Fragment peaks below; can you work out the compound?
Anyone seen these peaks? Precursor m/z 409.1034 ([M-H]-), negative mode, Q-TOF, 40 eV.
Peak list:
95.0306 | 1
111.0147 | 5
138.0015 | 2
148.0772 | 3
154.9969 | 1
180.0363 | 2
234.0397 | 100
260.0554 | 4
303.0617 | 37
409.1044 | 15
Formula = C22H19FN2O3S
Smiles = Cc1cc(NC(=O)c2cccc(F)c2)sc1C(=O)N1CCOc2ccccc2C1
